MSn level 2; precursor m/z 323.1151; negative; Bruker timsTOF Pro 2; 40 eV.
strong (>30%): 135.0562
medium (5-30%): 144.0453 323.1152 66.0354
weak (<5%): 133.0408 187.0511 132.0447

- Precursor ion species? [M-H]-
- What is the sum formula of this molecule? C17H16N4O3
- Predicted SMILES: O=C(NCc1ccc2c(c1)CNC2=O)c1cc(=O)[nH]c(C2CC2)n1
- Name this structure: 2-cyclopropyl-6-oxo-N-[(1-oxo-2,3-dihydro-1H-isoindol-5-yl)methyl]-1,6-dihydropyrimidine-4-carboxamide
